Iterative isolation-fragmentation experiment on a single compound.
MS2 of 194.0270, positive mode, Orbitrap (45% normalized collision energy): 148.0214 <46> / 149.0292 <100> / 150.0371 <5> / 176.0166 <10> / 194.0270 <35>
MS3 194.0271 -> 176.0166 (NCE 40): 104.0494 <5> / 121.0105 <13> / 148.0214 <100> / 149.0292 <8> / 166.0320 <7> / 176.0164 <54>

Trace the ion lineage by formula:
C9H8NO2S+ -(H2O)-> C9H6NOS+
{"adduct": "[M+H]+", "formula": "C9H7NO2S", "smiles": "O=C(O)Cc1ccc2ncsc2c1"}
